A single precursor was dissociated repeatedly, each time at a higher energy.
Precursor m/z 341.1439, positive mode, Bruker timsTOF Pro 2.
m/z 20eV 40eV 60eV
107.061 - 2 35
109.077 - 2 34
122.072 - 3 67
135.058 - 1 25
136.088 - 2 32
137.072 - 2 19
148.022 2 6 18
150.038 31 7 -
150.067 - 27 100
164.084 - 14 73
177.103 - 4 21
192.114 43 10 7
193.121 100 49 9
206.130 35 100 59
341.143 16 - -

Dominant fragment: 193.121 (C10H15N3O+) at low energy, 150.067 (C7H8N3O+) at high energy.
adduct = [M+H]+
formula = C18H20N4OS
smiles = CCCn1nc2c(cc1=O)CN(Cc1nc3ccccc3s1)CC2
name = 6-[(1,3-benzothiazol-2-yl)methyl]-2-propyl-2H,3H,5H,6H,7H,8H-pyrido[4,3-c]pyridazin-3-one
